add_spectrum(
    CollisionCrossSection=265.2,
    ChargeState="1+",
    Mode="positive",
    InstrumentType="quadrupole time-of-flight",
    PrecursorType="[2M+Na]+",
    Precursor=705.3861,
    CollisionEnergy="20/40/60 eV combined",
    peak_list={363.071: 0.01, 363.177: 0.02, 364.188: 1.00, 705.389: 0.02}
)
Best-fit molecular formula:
C21H27NO3
